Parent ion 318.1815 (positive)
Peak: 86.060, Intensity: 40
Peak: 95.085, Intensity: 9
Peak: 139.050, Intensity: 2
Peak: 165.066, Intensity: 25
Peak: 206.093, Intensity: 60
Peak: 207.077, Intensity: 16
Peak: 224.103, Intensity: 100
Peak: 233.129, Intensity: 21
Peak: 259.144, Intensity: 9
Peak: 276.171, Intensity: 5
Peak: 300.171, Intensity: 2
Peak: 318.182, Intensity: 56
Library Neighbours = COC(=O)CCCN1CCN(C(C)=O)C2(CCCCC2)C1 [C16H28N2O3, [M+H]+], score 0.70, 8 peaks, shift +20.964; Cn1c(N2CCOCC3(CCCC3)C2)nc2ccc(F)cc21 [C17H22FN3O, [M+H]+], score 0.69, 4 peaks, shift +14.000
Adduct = [M+H]+
Candidate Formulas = C8H25FN7O3P (+0.5 ppm), C17H23N3O3 (+0.9 ppm), C15H25F2N3S (+1.6 ppm); 14 CHNOPSFCl formulas within 5 ppm
Formula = C17H23N3O3
Fragments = 259.144 C15H19N2O2+; 233.129 C13H17N2O2+; 224.103 C10H14N3O3+; 207.077 C10H11N2O3+; 206.093 C10H12N3O2+; 165.066 C8H9N2O2+; 95.085 C7H11+; 86.060 C4H8NO+
Smiles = CC(=O)N1CCN(c2cccc(C(=O)O)n2)CC12CCCCC2
Instrument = Orbitrap ID-X
Collision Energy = 20% (normalized)
